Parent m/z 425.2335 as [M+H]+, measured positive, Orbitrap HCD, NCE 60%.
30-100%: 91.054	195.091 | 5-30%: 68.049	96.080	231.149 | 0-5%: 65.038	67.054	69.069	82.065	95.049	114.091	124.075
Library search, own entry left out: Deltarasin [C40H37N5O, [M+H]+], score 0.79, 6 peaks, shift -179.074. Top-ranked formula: C27H28N4O. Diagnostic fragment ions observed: 91.054 = benzyl/tropylium. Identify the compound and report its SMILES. O=C(NCc1ccccc1)C(C1CCNCC1)n1c(-c2ccccc2)nc2ccccc21.
